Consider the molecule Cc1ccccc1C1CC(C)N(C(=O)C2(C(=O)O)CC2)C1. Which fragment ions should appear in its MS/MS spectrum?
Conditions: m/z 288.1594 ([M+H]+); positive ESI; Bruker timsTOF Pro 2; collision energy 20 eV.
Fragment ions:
[97.0292,113] [C5H5O2+] [105.0706,61] [C8H9+] [112.0401,41] [C5H6NO2+] [113.0243,211] [C5H5O3+] [119.0497,34] [C8H7O+] [130.0508,100] [C5H8NO3+] [131.0857,30] [C10H11+] [134.0977,47] [C9H12N+] [138.0557,81] [C7H8NO2+] [142.0512,181] [C6H8NO3+] [156.0666,291] [C7H10NO3+] [159.1180,782] [C12H15+] [174.1287,77] [C12H16N+] [176.1446,88] [C12H18N+] [196.0973,34] [C10H14NO3+] [202.1235,103] [C13H16NO+] [228.1033,79] [C14H14NO2+] [246.1135,100] [C14H16NO3+] [270.1498,999] [C17H20NO2+] [288.1604,726] [C17H22NO3+]
